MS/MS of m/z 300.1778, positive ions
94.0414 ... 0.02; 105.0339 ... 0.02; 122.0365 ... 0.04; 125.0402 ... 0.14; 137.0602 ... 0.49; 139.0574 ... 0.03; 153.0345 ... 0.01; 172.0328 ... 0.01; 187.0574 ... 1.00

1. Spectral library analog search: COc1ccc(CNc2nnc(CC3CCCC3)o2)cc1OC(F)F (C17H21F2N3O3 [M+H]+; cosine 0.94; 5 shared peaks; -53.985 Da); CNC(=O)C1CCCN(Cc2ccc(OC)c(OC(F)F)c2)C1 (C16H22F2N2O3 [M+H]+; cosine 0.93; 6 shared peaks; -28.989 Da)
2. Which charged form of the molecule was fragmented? [M+H]+
3. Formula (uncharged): C16H23F2NO2
4. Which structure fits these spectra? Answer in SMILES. COc1ccc(CNCC2CCCCC2)cc1OC(F)F
5. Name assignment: (cyclohexylmethyl)({[3-(difluoromethoxy)-4-methoxyphenyl]methyl})amine
6. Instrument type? Bruker timsTOF Pro 2
7. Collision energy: 40 eV
8. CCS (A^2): 175.6
